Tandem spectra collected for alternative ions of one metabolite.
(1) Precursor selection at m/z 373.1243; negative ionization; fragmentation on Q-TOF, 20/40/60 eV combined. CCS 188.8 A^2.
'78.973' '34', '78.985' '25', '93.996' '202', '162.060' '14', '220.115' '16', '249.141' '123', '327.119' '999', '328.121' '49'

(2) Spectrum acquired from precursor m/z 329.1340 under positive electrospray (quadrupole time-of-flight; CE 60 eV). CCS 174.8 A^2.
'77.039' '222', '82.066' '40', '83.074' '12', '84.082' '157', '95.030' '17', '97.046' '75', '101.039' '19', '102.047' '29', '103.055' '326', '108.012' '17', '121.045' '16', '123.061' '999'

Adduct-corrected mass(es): 328.1261 from 373.1243 as [M+HCOO]-, 328.1267 from 329.1340 as [M+H]+.
Predicted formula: C15H21FN2O3S
Major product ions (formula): from the [M+H]+ precursor, 123.061 C8H8F+, 97.046 C6H6F+, 84.082 C5H10N+, 82.066 C5H8N+
Resolved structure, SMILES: Cc1ccc(CNC(=O)C2CCN(S(C)(=O)=O)CC2)cc1F
Name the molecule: N-[(3-fluoro-4-methylphenyl)methyl]-1-methanesulfonylpiperidine-4-carboxamide
